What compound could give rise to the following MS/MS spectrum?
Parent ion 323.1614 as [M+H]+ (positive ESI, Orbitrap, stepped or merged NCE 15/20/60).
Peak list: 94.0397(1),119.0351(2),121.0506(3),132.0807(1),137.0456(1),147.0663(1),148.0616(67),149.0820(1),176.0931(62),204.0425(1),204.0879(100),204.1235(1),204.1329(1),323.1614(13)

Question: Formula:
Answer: C17H18N6O
Question: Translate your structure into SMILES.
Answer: CCn1cnc2c(NCC(=O)N3CCc4ccccc43)ncnc21
